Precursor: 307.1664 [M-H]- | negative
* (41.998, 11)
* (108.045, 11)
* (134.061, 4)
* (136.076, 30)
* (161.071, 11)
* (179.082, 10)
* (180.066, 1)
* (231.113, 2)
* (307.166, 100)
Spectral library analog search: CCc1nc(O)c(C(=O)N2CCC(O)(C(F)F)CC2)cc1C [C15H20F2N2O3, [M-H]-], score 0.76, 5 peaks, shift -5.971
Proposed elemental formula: C16H24N2O4
What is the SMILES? CCc1[nH]c(=O)c(C(=O)NC2(CCO)CCOCC2)cc1C
Which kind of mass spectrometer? Orbitrap ID-X
Collision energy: NCE 20/45/60 merged
